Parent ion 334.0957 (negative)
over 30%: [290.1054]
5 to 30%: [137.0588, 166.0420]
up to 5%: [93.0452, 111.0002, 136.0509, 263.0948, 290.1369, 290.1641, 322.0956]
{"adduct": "[M-H]-", "neutral_mass": "335.1037", "candidate_formulas": "C16H18ClN3O3 (-2.1 ppm), C16H21Cl2F2N (+3.2 ppm), C15H15F2N5S (+4.0 ppm); 37 CHNOPSFCl formulas within 5 ppm", "formula": "C16H18ClN3O3", "groups": "carboxylic acid; amide; benzene ring; pyrazole; aryl chloride", "smiles": "c1ccnn1C(C)C(=O)NC(CC)(C(=O)O)c1ccc(Cl)cc1", "instrument": "Orbitrap ID-X", "collision_energy": "NCE 15%"}
